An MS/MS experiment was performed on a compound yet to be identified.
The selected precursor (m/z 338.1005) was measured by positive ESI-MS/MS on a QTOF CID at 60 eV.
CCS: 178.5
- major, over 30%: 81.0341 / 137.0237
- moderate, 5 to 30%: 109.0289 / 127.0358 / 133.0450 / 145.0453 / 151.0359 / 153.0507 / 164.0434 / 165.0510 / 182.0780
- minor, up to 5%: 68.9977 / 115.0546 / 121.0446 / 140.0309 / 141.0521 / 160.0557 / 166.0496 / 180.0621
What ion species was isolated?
[M+H]+
Write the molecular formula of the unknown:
C17H14F3NO3
Propose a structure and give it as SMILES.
O=C(c1ccc(O)cc1O)N1CCC(F)(c2cc(F)cc(F)c2)C1
Compound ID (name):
4-[3-(3,5-difluorophenyl)-3-fluoropyrrolidine-1-carbonyl]benzene-1,3-diol
